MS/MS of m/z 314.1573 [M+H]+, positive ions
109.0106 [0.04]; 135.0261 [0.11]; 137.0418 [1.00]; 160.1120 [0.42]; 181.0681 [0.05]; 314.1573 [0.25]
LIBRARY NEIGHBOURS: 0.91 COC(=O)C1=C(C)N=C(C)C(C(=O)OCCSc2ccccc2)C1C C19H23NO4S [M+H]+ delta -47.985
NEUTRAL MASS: 313.1500
CANDIDATE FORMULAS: C19H23NOS (0.0 ppm), C11H25ClFN5S (-1.0 ppm), C9H21F2N7OS (+1.2 ppm), C16H21F2NO3 (+3.4 ppm), C10H23N3O8 (+4.8 ppm); 14 CHNOPSFCl formulas within 5 ppm
FORMULA: C19H23NOS
FRAGMENTS: 181.0681 C10H13OS+; 160.1120 C11H14N+; 137.0418 C8H9S+; 135.0261 C8H7S+; 109.0106 C6H5S+
SMILES: C(CSc1ccccc1)OCCN1CCc2ccccc2C1
INSTRUMENT: Orbitrap ID-X
COLLISION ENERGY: NCE 30
